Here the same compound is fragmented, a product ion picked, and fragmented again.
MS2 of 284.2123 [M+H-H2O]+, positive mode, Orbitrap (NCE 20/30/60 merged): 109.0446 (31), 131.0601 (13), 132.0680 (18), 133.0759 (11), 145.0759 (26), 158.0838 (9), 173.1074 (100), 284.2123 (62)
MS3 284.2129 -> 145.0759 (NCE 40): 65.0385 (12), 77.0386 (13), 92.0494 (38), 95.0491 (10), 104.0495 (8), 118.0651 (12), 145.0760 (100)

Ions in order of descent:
C18H26N3+ -(C9H17N)-> C9H9N2+
1. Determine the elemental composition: C18H27N3O
2. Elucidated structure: C1CCC(O)(CNCc2nc3ccccc3n2CCC)CC1
